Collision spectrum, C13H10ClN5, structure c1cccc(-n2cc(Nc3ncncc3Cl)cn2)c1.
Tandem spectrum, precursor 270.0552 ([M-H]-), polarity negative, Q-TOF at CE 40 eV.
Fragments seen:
x: [92.026,103.017,114.009,117.047,130.028,141.046,179.049,180.057,206.060,207.068,270.056]
relInt: [11,5,2,31,8,100,6,22,26,76,4]
